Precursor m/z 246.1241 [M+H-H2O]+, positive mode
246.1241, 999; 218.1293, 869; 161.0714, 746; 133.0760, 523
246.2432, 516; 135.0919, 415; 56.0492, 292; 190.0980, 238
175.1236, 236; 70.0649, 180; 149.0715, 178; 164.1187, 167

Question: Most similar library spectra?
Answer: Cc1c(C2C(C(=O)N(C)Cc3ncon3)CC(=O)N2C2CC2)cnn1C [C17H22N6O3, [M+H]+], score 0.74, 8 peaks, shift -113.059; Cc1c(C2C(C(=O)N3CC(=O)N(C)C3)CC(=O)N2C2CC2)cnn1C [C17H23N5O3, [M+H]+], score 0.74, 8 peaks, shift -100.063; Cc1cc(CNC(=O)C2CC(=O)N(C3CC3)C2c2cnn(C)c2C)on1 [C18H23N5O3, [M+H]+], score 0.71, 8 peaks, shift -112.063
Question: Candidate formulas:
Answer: C13H17N3O3 (+1.5 ppm), C11H19F2N3S (+2.3 ppm), C10H18FN3O4 (-2.8 ppm), C11H22NO4P (-4.8 ppm); 5 CHNOPSFCl formulas within 5 ppm
Question: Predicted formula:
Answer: C13H17N3O3
Question: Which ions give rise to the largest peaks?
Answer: 218.1293 C12H16N3O+, 190.0980 C10H12N3O+, 175.1236 C11H15N2+, 161.0714 C9H9N2O+, 135.0919 C8H11N2+, 133.0760 C8H9N2+, 70.0649 C4H8N+, 56.0492 C3H6N+
Question: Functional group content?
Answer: carboxylic acid; lactam; pyrazole
Question: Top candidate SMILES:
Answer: Cc1c(C2C(C(=O)O)CC(=O)N2C2CC2)cnn1C
Question: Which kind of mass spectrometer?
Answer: Orbitrap ID-X
Question: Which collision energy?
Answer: merged NCE 20/30/60
